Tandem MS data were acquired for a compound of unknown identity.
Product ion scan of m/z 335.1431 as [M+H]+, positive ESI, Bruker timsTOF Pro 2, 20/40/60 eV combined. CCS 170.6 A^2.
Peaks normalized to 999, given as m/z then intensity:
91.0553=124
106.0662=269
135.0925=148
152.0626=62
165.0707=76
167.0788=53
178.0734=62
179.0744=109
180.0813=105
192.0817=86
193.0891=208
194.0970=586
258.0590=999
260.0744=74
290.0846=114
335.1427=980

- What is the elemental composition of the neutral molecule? C17H22N2O3S
- Substructures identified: methoxy; tertiary amine; aniline nitrogen; sulfonamide; benzene ring
- Canonical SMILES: COCc1ccccc1S(=O)(=O)Nc1ccccc1CN(C)C
- Identify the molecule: N-{2-[(dimethylamino)methyl]phenyl}-2-(methoxymethyl)benzene-1-sulfonamide
